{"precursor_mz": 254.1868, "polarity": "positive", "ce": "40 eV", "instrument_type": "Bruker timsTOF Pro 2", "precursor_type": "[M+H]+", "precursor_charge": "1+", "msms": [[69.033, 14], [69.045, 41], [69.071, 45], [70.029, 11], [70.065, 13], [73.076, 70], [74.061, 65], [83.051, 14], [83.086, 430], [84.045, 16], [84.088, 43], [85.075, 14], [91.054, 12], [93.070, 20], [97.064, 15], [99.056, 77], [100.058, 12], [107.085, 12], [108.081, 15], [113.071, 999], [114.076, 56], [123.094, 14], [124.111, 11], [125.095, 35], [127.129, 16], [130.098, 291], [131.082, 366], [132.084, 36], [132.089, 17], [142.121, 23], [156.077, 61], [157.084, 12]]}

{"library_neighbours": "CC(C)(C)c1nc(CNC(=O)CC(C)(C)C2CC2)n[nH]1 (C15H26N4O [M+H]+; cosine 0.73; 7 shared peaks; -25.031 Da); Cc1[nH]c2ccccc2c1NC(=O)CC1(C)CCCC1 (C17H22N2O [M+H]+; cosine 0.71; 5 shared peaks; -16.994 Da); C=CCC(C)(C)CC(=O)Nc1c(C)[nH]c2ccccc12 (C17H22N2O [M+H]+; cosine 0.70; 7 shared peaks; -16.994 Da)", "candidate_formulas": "C13H23N3O2 (+2.0 ppm), C10H24FN3O3 (-2.6 ppm), C8H24ClN7 (+5.3 ppm)", "formula": "C13H23N3O2", "smiles": "CNC(=O)NC1CN(C(=O)CC(C)(C)C2CC2)C1"}
